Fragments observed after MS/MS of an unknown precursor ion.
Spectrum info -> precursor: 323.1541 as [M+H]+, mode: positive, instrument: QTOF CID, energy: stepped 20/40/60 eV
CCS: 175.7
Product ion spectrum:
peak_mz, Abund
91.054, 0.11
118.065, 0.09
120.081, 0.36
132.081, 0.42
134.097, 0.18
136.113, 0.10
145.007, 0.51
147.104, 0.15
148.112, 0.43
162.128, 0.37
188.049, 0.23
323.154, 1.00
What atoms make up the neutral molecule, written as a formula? C15H22N4O2S. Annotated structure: CCN(CCNS(=O)(=O)c1cnn(C)c1)c1cccc(C)c1. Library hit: N-{2-[ethyl(3-methylphenyl)amino]ethyl}-1-methyl-1H-pyrazole-4-sulfonamide.
